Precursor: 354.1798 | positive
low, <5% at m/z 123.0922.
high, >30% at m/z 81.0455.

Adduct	[M+H]+
Neutral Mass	353.1715
Candidate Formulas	C18H22F3N3O (+2.9 ppm), C12H24FN5O6 (+4.1 ppm), C14H29FN3O2PS (+6.5 ppm); 44 CHNOPSFCl formulas within 10 ppm
Formula	C18H22F3N3O
Smiles	CC(C)n1ccc(CN2CC(O)CC2c2cccc(C(F)(F)F)c2)n1
Instrument	Bruker timsTOF Pro 2
Collision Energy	60 eV
Ccs	179.6
